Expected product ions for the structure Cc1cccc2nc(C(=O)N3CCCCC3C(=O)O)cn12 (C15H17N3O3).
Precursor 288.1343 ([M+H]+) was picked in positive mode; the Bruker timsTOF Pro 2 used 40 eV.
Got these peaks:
- Tall (>30%): 159.0564 [C9H7N2O+]
- Medium (5-30%): 131.0613 [C8H7N2+]
- Short (<5%): 104.0504 177.0670
Ion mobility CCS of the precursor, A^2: 166.6
